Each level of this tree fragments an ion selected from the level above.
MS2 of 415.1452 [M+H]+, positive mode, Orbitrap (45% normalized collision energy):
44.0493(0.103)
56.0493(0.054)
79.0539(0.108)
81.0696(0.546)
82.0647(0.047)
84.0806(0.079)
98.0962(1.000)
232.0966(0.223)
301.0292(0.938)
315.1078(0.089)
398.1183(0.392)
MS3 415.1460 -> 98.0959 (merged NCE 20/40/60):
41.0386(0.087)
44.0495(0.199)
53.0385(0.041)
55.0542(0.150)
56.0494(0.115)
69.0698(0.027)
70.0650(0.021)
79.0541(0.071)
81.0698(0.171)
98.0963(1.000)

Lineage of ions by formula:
C17H21F6N2O3+ -(C11H9F6NO3)-> C6H12N+
1. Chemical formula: C17H20F6N2O3
2. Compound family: Benzoic acids and derivatives
3. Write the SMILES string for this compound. O=C(NCC1CCCCN1)c1cc(OCC(F)(F)F)ccc1OCC(F)(F)F
4. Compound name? flecainide
